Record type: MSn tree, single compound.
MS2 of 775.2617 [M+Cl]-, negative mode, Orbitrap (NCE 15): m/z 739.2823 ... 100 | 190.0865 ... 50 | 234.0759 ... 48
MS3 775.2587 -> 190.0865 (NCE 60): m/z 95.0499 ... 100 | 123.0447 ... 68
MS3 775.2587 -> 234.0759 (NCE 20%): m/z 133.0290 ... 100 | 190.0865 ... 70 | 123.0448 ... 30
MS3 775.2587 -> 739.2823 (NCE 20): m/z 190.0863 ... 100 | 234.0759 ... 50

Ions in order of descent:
C37H48ClN4O8S2- -(C26H36ClN3O6S2)-> C11H12NO2-
C37H48ClN4O8S2- -(ClH)-> C37H47N4O8S2-
Suggest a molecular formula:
C37H48N4O8S2
Structure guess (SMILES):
CCCCC1(CCCC)CN(c2ccccc2)c2cc(SC)c(OCC(=O)NC(C(=O)NC(CC)C(=O)O)c3ccc(O)cc3)cc2S(=O)(=O)N1
Compound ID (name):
Odevixibat
